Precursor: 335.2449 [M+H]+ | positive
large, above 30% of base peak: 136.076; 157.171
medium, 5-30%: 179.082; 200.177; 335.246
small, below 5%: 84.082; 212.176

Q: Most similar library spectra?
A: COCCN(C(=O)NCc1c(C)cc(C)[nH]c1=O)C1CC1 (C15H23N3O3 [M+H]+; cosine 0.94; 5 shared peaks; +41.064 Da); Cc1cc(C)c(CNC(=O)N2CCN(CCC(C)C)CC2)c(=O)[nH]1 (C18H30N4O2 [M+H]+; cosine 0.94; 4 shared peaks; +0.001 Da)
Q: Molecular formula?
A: C18H30N4O2
Q: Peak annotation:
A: 179.082 C9H11N2O2+; 157.171 C9H21N2+; 136.076 C8H10NO+
Q: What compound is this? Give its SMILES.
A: CCN(CC)C1CCN(C(=O)NCc2c(C)cc(C)[nH]c2=O)CC1
Q: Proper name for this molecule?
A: 4-(diethylamino)-N-[(4,6-dimethyl-2-oxo-1,2-dihydropyridin-3-yl)methyl]piperidine-1-carboxamide
Q: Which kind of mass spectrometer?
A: Bruker timsTOF Pro 2
Q: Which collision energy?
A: 20 eV
Q: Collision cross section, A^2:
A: 178.9
